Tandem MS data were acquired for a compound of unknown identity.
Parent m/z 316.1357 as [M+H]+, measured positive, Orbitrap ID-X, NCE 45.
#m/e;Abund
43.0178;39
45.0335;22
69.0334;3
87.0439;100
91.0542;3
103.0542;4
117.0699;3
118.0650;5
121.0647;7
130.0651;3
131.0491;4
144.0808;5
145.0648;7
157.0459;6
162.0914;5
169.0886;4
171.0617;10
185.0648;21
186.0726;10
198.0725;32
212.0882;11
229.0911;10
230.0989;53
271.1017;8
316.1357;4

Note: [M+H]+ assumed; M = 316.1357 - 1.0073 = 315.1284 Da.
Note: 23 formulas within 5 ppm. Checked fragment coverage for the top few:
C15H19F2NO4 +0.7 ppm, 99%
C10H25N3O4S2 -0.7 ppm, 87%
C9H21N3O9 +2.0 ppm, 86%
Result: C15H19F2NO4 explains the most MS/MS signal at +0.7 ppm, RDBE 6.
Candidate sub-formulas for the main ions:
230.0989 C11H14F2NO2+, loss of C4H6O2
212.0882 C11H12F2NO+, loss of C4H8O3
198.0725 C10H10F2NO+, loss of C5H10O3
186.0726 C9H10F2NO+, loss of C6H10O3
185.0648 C9H9F2NO+, loss of C6H11O3
171.0617 C9H9F2O+, loss of C6H11NO3
87.0439 C4H7O2+, loss of C11H13F2NO2
45.0335 C2H5O+, loss of C13H15F2NO3
43.0178 C2H3O+, loss of C13H17F2NO3
Matched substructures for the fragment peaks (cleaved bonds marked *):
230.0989 *N1CCOC(c2ccc(OC(F)F)cc2)C1
171.0617 *CC(*)c1ccc(OC(F)F)cc1
87.0439 *CCCC(=O)O
Conclusion: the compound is O=C(O)CCCN1CCOC(c2ccc(OC(F)F)cc2)C1, formula C15H19F2NO4.
FYI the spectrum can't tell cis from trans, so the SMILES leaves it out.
